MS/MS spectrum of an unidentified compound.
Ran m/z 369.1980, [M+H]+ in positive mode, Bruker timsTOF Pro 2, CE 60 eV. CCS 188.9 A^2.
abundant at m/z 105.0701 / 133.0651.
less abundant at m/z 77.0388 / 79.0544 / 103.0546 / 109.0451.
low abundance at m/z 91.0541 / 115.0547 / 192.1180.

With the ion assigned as [M+H]+, the free molecule has mass 369.1980 - 1.0073 = 368.1907.
For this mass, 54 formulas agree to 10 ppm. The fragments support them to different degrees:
C15H25FN8S +0.1 ppm, 100%
C22H25FN2O2 +1.9 ppm, 100%
C17H23F3N6 -7.9 ppm, 100%
Candidates C22H25FN2O2 and C17H23F3N6 share identical fragment coverage; final call C22H25FN2O2 (+1.9 ppm, RDBE 11).
Observed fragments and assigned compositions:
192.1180 C12H15FN+, loss of C10H11NO2
133.0651 C9H9O+, loss of C13H17FN2O
115.0547 C9H7+, loss of C13H19FN2O2
109.0451 C7H6F+, loss of C15H20N2O2; fluorobenzyl
105.0701 C8H9+, loss of C14H17FN2O2
103.0546 C8H7+, loss of C14H19FN2O2
79.0544 C6H7+, loss of C16H19FN2O2
77.0388 C6H5+, loss of C16H21FN2O2; phenyl
Q: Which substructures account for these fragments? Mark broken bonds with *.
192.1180 *CN1CCCC1Cc1ccc(F)cc1
133.0651 *C1CCOc2ccccc21
109.0451 *Cc1ccc(F)cc1
Answer: N-(3,4-dihydro-2H-1-benzopyran-4-yl)-2-{2-[(4-fluorophenyl)methyl]pyrrolidin-1-yl}acetamide; C22H25FN2O2; O=C(CN1CCCC1Cc1ccc(F)cc1)NC1CCOc2ccccc21
